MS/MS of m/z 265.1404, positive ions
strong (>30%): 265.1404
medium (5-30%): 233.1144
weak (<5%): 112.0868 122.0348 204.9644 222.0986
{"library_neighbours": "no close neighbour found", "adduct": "[M+H]+", "formula": "C11H16N6O2", "fragments": "233.1144 C10H13N6O+", "smiles": "COCc1cc(=O)n2[nH]c(N3CCNCC3)nc2n1", "instrument": "Orbitrap ID-X", "collision_energy": "NCE 20%"}
